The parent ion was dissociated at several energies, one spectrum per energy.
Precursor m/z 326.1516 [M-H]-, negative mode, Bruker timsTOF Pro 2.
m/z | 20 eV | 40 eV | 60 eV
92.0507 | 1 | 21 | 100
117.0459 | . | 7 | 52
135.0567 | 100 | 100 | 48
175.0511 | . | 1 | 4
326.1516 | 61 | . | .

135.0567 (C7H7N2O-) is most intense at low collision energy but is overtaken by 92.0507 (C6H6N-) at high collision energy.
fragments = 135.0567 C7H7N2O-, 117.0459 C7H5N2-, 92.0507 C6H6N-
formula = C18H21N3O3
smiles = COc1ccc(C)cc1NCCC(=O)Nc1ccc(C(N)=O)cc1
